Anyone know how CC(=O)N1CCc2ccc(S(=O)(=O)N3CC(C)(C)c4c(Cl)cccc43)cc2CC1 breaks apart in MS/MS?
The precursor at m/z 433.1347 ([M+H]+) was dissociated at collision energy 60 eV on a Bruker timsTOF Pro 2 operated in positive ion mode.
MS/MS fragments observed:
130.066 5 C9H8N+
131.073 25 C9H9N+
144.081 2 C10H10N+
145.089 5 C10H11N+
147.105 3 C10H13N+
166.042 100 C9H9ClN+
181.066 5
189.115 3
CCS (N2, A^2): 189.2
